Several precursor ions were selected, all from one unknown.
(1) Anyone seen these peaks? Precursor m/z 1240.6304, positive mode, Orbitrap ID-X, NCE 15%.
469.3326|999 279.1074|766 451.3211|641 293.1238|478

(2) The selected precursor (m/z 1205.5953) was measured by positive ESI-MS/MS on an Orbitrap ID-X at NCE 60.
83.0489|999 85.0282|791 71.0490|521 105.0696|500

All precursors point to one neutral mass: 1222.5966 from 1240.6304 as [M+NH4]+; 1222.5986 from 1205.5953 as [M+H-H2O]+.
Give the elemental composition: C58H94O27. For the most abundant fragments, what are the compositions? from the [M+H-H2O]+ precursor, 85.0282 C4H5O2+; 83.0489 C5H7O+; 71.0490 C4H7O+. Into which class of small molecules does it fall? Lipids and lipid-like molecules > Prenol lipids > Terpene glycosides. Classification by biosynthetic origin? Terpenoids / Triterpenoids. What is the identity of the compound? Mi-saponin A. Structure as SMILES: OC1CC2(C)C(CC=C3C4CC(C)(C)CCC4(C(=O)OC4OCC(O)C(O)C4OC4OC(C)C(OC5OCC(O)C(OC6OC(C)C(O)C(O)C6O)C5O)C(O)C4O)CCC32C)C2(C)CC(O)C(OC3OC(CO)C(O)C(O)C3O)C(C)(CO)C12. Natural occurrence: Madhuca longifolia, Mimusops elengi and others.
